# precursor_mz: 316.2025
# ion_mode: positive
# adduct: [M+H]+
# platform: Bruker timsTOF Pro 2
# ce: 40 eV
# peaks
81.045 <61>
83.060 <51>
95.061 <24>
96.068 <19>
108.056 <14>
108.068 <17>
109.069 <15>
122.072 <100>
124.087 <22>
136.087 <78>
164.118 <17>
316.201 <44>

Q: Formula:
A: C18H25N3O2
Q: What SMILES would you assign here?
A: CC(C)c1ccccc1OCC(O)CN1CCn2cncc2C1
